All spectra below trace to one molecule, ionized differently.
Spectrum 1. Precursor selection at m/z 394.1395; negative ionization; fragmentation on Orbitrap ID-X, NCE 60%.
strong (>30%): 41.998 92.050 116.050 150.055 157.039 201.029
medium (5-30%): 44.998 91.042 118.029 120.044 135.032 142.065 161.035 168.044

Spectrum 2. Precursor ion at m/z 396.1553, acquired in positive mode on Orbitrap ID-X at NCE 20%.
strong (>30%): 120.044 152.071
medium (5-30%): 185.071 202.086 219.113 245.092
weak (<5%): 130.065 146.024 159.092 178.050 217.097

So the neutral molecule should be 395.1468 from 394.1395 as [M-H]-; 395.1480 from 396.1553 as [M+H]+.
Q: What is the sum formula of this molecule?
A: C21H21N3O5
Q: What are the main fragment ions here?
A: from the [M-H]- precursor, 157.039 C9H5N2O-; 150.055 C8H8NO2-; 116.050 C8H6N-; 92.050 C6H6N-; 41.998 CNO-
Q: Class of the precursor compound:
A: Carboxylic acids and derivatives
Q: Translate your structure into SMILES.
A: COC(=O)c1ccccc1NC(=O)NC(Cc1c[nH]c2ccccc12)C(=O)OC
